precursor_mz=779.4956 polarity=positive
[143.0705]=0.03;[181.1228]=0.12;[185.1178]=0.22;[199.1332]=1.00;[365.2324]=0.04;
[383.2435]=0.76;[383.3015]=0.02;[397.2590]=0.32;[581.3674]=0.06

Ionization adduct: [M+H]+. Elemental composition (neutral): C43H70O12. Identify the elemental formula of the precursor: C43H71O12+. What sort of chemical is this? Phenylpropanoids and polyketides > Macrolides and analogues. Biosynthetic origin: Polyketides; Polyethers; Macrotetrolides. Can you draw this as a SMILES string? CCC1CC2CCC(O2)C(C)C(=O)OC(CC)CC2CCC(O2)C(C)C(=O)OC(CC)CC2CCC(O2)C(C)C(=O)OC(C)CC2CCC(O2)C(C)C(=O)O1. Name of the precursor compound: Trinactin. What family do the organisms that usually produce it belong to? Streptomycetaceae. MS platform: Orbitrap ID-X. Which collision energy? 15% (normalized).
